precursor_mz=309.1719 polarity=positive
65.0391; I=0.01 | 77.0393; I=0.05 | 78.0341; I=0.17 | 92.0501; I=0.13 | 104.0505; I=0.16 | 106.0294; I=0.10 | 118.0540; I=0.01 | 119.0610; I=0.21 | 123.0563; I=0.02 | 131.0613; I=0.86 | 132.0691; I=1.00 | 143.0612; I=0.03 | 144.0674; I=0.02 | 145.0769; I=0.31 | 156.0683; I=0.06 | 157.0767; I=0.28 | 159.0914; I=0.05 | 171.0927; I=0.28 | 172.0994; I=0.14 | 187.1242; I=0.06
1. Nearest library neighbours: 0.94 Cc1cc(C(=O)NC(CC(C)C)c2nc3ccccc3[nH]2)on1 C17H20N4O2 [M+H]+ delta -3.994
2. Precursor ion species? [M+H]+
3. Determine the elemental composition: C18H20N4O
4. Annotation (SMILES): n1ccc(C(=O)NC(c2nc3ccccc3[nH]2)C(C)CC)cc1
5. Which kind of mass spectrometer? Bruker timsTOF Pro 2
6. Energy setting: 60 eV
7. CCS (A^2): 179.9
